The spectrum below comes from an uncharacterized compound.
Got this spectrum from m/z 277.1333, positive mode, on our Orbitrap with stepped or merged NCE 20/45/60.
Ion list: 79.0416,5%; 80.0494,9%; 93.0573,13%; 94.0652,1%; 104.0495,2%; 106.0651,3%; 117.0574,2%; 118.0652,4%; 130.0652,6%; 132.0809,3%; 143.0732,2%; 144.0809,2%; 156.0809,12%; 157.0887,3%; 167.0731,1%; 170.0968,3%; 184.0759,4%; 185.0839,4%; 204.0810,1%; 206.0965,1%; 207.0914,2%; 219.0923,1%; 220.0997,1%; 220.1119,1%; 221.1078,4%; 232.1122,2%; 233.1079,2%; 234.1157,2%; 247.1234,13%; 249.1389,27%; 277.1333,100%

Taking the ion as [M+H]+, the neutral mass is 277.1333 - 1.0073 = 276.1260 Da.
Of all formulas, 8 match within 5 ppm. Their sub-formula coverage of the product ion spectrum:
C8H14F2N8O +0.6 ppm, 100%
C18H16N2O -0.9 ppm, 100%
C10H20N4O3S +1.5 ppm, 55%
C10H18ClFN6 -1.9 ppm, 45%
C11H13FN8 +4.7 ppm, 64%
Tie-break: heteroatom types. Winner C18H16N2O (-0.9 ppm, RDBE 12); runner-up C8H14F2N8O needs more element kinds.
Candidate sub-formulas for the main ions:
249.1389 C17H17N2+, loss of carbon monoxide (CO)
247.1234 C17H15N2+, loss of formaldehyde (CH2O)
221.1078 C15H13N2+, loss of C3H4O
185.0839 C12H11NO+, loss of C6H6N
156.0809 C11H10N+, loss of C7H7NO
130.0652 C9H8N+, loss of C9H9NO
118.0652 C8H8N+, loss of C10H9NO
80.0494 C5H6N+, loss of C13H11NO
79.0416 C5H5N+, loss of C13H12NO
Structural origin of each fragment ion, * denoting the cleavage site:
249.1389 *C(=Cc1ccncc1)CCCC(*)=Cc1ccncc1
247.1234 *C(=Cc1ccncc1)CCCC(*)=Cc1ccncc1
The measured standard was SC66 (C18H16N2O), SMILES O=C1C(=Cc2ccncc2)CCCC1=Cc1ccncc1.
Note: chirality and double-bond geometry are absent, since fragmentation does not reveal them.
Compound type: Organoheterocyclic compounds / Pyridines and derivatives
